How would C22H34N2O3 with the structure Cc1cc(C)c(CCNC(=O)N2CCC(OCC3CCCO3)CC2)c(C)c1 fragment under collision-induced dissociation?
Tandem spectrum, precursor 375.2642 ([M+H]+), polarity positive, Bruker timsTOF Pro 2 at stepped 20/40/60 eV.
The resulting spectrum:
375.265 100% C22H35N2O3+, 273.197 29% C17H25N2O+, 212.129 9% C11H18NO3+, 186.150 18% C10H20NO2+, 147.118 28% C11H15+, 145.102 3% C11H13+, 128.071 3% C6H10NO2+, 119.087 4% C9H11+, 112.077 2% C6H10NO+, 110.061 16% C6H8NO+, 85.066 6% C5H9O+, 84.082 49% C5H10N+
CCS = 189.1
